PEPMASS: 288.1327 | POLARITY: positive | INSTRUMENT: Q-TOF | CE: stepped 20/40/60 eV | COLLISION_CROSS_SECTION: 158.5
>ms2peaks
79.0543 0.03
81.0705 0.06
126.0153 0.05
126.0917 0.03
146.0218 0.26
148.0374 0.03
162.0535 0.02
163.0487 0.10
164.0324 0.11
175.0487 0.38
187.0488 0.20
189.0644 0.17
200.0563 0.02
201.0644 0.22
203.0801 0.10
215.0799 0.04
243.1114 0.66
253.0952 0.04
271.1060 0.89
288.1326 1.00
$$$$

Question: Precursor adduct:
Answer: [M+H]+
Question: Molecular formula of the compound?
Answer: C13H16F3N3O
Question: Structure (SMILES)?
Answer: CC1CCC(C(N)=O)CN1c1cc(C(F)(F)F)ccn1
